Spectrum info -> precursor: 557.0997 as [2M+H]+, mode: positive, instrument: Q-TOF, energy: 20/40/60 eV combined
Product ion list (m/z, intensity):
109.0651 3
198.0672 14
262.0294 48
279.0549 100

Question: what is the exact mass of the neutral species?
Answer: 278.0474
Question: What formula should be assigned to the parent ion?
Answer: C22H21N8O6S2+
Question: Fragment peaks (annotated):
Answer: 279.0549 C11H11N4O3S+
Question: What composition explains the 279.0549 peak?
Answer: C11H11N4O3S+
Question: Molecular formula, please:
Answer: C11H10N4O3S
Question: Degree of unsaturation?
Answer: 9
Question: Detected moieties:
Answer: amide, sulfonamide, pyridine
Question: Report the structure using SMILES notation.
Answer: O=C(N)c1ccncc1NS(=O)(=O)c1cccnc1
